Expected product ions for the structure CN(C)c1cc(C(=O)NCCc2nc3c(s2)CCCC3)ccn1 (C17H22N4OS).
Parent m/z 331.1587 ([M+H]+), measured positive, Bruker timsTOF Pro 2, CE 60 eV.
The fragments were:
166.0688 100 C9H12NS+
122.0841 85 C7H10N2+
138.0375 55 C7H8NS+
94.0655 37
79.0548 19
178.0977 19 C9H12N3O+
121.0763 11 C7H9N2+
113.0421 10
77.0393 9
107.0609 9 C6H7N2+
80.0499 8 C5H6N+
79.0422 6 C5H5N+
